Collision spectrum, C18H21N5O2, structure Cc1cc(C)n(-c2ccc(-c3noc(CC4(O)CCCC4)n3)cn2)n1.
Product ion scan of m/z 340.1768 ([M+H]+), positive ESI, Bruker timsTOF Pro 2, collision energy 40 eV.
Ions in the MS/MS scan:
- faint (below 5%): 255.1106
- moderate (5-30%): 105.0456 [C6H5N2+]	132.0562 [C7H6N3+]	160.0875 [C9H10N3+]	170.0726 [C10H8N3+]	185.0956	186.0983	187.0983	201.1138	214.1095 [C11H12N5+]	256.1194 [C13H14N5O+]	322.1671 [C18H20N5O+]
- intense (above 30% of base peak): 199.0982	215.0931	228.1249 [C12H14N5+]	340.1773 [C18H22N5O2+]
Ion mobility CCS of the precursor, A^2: 190.4
